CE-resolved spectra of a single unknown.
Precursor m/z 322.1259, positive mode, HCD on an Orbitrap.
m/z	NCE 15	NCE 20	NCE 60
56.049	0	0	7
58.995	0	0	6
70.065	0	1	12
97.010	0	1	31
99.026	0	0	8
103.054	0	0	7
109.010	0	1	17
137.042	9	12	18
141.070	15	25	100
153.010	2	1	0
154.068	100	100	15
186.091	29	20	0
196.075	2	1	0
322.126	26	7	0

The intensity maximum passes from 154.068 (C8H12NS+) at low energy to 141.070 (C11H9+) at high energy.
Adduct: [M+H]+
Formula: C20H19NOS
Smiles: O=C(Cc1cccc2ccccc12)NCC1(c2ccsc2)CC1
